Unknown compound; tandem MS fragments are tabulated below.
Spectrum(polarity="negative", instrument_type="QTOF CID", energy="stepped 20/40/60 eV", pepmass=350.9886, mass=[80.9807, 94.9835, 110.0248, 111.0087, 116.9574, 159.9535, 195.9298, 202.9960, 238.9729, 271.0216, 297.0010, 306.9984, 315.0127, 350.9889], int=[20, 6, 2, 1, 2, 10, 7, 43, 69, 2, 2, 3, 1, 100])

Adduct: [M-H]-
Neutral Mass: 351.9954
Precursor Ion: C11H12ClN2O5S2-
Fragments: 238.9729 C6H8ClN2O2S2-; 202.9960 C6H7N2O2S2-; 195.9298 C4H3ClNO2S2-; 159.9535 C4H2NO2S2-; 80.9807 C4HS-
Formula: C11H13ClN2O5S2
Rdbe: 6
Groups: carboxylic acid, lactam, sulfonamide, thiophene, aryl chloride
Smiles: O=C(O)C1CC(=O)N(CCNS(=O)(=O)c2ccc(Cl)s2)C1
